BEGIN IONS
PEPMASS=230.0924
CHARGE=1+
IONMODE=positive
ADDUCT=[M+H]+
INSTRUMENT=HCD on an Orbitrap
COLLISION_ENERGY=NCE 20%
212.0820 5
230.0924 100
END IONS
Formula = C12H11N3O2
Rdbe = 9
Smiles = O=C(O)c1nc(C2CC2)n(-c2ccccc2)n1
